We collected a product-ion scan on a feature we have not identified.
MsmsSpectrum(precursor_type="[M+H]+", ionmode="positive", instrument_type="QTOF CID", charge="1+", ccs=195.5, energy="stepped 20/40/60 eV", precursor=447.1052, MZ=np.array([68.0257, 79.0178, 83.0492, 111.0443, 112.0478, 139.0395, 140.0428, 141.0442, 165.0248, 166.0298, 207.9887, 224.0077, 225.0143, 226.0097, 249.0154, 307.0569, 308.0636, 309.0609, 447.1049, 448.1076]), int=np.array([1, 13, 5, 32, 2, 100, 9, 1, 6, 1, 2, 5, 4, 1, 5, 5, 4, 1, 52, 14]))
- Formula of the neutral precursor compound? C21H22N2O5S2
- Elucidated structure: C1CCc2c1sc1nc(SCc3ccc(C(=O)OC)o3)n(CC3CCCO3)c(=O)c21
